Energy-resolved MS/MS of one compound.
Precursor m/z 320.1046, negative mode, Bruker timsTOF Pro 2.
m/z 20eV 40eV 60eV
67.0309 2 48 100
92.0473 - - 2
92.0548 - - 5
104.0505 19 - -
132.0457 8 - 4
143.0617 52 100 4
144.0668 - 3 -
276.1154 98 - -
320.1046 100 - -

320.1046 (C18H14N3O3-) is most intense at low collision energy but is overtaken by 67.0309 (C3H3N2-) at high collision energy.
- Which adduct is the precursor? [M-H]-
- For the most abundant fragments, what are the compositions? 276.1154 C17H14N3O-; 143.0617 C9H7N2-; 104.0505 C7H6N-; 67.0309 C3H3N2-
- Give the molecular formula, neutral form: C18H15N3O3
- Propose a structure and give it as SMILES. O=C(O)c1cccc(CNC(=O)c2cccc(-n3ccnc3)c2)c1
